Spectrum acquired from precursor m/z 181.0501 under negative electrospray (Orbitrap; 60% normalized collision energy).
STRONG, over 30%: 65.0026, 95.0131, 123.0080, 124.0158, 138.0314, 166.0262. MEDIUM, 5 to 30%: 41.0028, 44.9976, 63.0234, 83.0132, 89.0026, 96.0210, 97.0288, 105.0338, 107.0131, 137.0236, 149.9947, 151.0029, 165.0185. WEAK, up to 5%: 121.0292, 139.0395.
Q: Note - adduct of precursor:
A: [M-H]-
Q: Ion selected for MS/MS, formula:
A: C9H9O4-
Q: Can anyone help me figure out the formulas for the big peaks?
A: 166.0262 C8H6O4-, 151.0029 C7H3O4-, 138.0314 C7H6O3-, 124.0158 C6H4O3-, 123.0080 C6H3O3-, 96.0210 C5H4O2-, 95.0131 C5H3O2-, 89.0026 C6HO-
Q: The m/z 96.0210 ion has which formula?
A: C5H4O2-
Q: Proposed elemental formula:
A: C9H10O4
Q: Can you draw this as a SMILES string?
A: COc1cc(O)cc(O)c1C(C)=O
Q: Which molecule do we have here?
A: 1-(2,4-Dihydroxy-6-methoxyphenyl)ethan-1-one
